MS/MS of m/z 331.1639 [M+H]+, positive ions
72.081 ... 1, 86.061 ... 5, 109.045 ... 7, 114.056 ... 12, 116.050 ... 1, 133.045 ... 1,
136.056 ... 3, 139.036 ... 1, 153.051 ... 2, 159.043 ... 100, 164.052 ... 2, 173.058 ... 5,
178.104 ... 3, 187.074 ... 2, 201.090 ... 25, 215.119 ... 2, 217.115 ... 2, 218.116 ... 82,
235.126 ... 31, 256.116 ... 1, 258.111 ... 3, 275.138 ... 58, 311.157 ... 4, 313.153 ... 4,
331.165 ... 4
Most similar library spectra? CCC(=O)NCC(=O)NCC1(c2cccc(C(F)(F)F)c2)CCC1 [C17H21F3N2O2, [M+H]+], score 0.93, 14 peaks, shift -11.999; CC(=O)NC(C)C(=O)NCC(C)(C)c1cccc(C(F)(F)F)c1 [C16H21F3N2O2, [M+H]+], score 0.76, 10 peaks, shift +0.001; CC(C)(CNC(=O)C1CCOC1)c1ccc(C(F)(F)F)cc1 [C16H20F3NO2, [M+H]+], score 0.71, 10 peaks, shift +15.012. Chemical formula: C16H21F3N2O2. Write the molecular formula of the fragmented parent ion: C16H22F3N2O2+. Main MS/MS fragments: 275.138 C13H18F3N2O+, 218.116 C11H15F3N+, 201.090 C11H12F3+, 114.056 C5H8NO2+, 86.061 C4H8NO+. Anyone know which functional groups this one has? amide, benzene ring, trifluoromethyl. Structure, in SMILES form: CCC(=O)NCC(=O)NCC(C)(C)c1cccc(C(F)(F)F)c1. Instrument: Bruker timsTOF Pro 2. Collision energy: 20/40/60 eV combined. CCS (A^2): 172.4.
